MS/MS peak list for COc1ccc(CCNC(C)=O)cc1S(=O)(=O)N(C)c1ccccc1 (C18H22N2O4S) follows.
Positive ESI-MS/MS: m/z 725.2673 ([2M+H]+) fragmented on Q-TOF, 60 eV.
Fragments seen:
Mass,Intensity
106.0656,28
107.0733,100
121.0642,2
122.0605,6
135.0820,10
150.0913,2
152.0164,3
170.0279,7
180.0477,3
194.1202,5
208.1135,6
217.1357,3
240.1383,11
304.1007,17
CCS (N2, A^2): 251.8
